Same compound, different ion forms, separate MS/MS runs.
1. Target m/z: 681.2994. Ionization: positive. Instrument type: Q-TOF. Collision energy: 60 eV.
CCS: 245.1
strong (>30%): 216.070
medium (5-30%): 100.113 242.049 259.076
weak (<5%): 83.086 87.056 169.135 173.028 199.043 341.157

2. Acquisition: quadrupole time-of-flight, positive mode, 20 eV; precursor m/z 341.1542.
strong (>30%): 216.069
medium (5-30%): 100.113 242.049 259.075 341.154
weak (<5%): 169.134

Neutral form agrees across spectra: 340.1461 from 681.2994 as [2M+H]+; 340.1469 from 341.1542 as [M+H]+.
So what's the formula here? C16H24N2O4S. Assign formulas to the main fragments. from the [2M+H]+ precursor, 242.049 C10H12NO4S+, 216.070 C9H14NO3S+, 100.113 C6H14N+. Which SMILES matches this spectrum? CS(=O)(=O)c1ccc(OCCNC(=O)NC2CCCCC2)cc1.
